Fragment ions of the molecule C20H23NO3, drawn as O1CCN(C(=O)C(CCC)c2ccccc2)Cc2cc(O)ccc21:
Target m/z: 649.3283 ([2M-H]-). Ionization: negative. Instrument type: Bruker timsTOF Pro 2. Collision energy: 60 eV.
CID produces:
[324.1610, 0.056] C20H22NO3-,[164.0710, 0.119] C9H10NO2-,[147.0448, 0.047] C9H7O2-,[135.0451, 1.000] C8H7O2-,[134.0383, 0.043] C8H6O2-,[121.0290, 0.052] C7H5O2-,[107.0505, 0.041] C7H7O-
CCS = 253.5
